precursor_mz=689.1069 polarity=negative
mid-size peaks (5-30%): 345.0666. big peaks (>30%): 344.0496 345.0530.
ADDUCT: [2M-H]-
FORMULA: C11H15N5O4S2
INSTRUMENT: Bruker timsTOF Pro 2
COLLISION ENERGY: 20 eV
